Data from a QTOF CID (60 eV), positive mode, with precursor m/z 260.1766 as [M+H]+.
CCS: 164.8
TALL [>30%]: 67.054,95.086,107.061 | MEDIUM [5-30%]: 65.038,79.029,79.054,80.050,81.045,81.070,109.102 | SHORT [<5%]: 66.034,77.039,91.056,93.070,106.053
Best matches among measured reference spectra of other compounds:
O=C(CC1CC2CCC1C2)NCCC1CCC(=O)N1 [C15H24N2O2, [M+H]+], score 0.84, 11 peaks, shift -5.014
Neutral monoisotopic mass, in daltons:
259.1685
Anyone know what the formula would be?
C15H21N3O
Note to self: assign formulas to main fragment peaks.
109.102 C8H13+; 107.061 C6H7N2+; 95.086 C7H11+; 79.029 C4H3N2+; 67.054 C5H7+
Structure, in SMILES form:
CC(NC(=O)CC1CC2CCC1C2)c1cnccn1
